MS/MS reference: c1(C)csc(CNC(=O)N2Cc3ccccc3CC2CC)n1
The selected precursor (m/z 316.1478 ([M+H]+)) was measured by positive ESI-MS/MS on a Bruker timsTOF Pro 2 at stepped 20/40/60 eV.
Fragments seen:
91.0547, 25% = C7H7+; 105.0703, 27% = C8H9+; 112.0220, 100% = C5H6NS+; 117.0703, 34% = C9H9+; 130.0781, 15% = C10H10+; 145.1016, 68% = C11H13+; 155.0278, 88% = C6H7N2OS+; 162.1281, 93% = C11H16N+
CCS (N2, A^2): 177.5
